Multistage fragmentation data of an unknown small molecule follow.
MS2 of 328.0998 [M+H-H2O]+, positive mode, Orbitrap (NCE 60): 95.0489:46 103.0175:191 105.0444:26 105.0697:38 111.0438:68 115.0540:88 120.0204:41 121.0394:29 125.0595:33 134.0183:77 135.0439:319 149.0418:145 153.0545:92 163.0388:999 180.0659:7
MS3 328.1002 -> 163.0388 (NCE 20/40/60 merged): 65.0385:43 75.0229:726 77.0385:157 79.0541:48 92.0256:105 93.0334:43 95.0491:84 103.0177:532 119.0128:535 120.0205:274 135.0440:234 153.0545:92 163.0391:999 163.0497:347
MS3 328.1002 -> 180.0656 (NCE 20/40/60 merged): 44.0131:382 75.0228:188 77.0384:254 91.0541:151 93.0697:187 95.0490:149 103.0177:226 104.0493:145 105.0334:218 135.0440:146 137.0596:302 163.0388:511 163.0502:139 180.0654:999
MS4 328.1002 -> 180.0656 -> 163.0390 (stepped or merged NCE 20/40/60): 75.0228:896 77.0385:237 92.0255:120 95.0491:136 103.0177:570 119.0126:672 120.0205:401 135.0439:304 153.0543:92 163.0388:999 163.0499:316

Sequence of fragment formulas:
C18H18NO3S+ -(C9H11NS)-> C9H7O3+
C18H18NO3S+ -(C9H8S)-> C9H10NO3+ -(H3N)-> C9H7O3+
Question: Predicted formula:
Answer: C18H19NO4S
Question: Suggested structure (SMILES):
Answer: COC(=O)c1ccc(C(=O)NCC2(O)CCCc3sccc32)cc1
Question: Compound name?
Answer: methyl 4-{[(4-hydroxy-4,5,6,7-tetrahydro-1-benzothiophen-4-yl)methyl]carbamoyl}benzoate
